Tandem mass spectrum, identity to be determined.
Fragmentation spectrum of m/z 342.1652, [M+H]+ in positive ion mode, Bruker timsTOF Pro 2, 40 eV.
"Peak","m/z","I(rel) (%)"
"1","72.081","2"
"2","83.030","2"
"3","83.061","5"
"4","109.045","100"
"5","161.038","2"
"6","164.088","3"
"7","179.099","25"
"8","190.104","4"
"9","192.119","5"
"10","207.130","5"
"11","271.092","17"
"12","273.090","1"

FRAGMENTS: 271.092 C12H16FN2O2S+, 179.099 C10H12FN2+, 109.045 C7H6F+
NEUTRAL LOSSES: C4H9N (pyrrolidine) to 271.092
FORMULA: C16H24FN3O2S
SMILES: O=S(=O)(NC1CCN(Cc2ccccc2F)CC1)N1CCCC1
